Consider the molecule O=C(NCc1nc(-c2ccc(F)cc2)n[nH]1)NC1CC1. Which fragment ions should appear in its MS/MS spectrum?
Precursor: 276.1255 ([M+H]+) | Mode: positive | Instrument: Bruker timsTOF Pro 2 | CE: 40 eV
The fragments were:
STRONG [above 30% of base peak] at m/z 122.041, 176.063 [C9H7FN3+].
WEAK [below 5%] at m/z 121.046, 148.056, 164.063 [C8H7FN3+], 193.090 [C9H10FN4+].
Collision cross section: 164.2
